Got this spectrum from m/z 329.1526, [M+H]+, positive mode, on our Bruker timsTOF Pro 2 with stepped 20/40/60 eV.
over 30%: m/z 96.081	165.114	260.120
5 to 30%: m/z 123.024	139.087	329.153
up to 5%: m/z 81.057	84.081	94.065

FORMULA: C16H17FN6O
SMILES: Fc1ccc(-c2nnc(CN3CCCC3Cn3cncn3)o2)cc1
NAME: 2-(4-fluorophenyl)-5-({2-[(1H-1,2,4-triazol-1-yl)methyl]pyrrolidin-1-yl}methyl)-1,3,4-oxadiazole
